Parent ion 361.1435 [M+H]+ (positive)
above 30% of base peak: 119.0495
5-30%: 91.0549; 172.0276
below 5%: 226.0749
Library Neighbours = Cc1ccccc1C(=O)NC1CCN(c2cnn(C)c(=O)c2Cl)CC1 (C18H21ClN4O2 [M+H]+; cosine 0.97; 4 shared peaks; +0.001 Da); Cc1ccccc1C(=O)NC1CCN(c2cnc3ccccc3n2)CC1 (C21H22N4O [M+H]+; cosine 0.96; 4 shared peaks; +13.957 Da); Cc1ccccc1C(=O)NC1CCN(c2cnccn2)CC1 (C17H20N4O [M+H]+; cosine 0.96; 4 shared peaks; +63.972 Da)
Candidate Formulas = C13H24ClF3N4S (0.0 ppm), C18H21ClN4O2 (+2.6 ppm), C15H21FN2O7 (+8.2 ppm), C16H20ClF3N4 (+9.3 ppm); 91 CHNOPSFCl formulas within 10 ppm
Formula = C18H21ClN4O2
Smiles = Cc1ccc(C(=O)NC2CCN(c3cnn(C)c(=O)c3Cl)CC2)cc1
Name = N-[1-(5-chloro-1-methyl-6-oxo-1,6-dihydropyridazin-4-yl)piperidin-4-yl]-4-methylbenzamide
Instrument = Bruker timsTOF Pro 2
Collision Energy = 40 eV
Ccs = 188.2
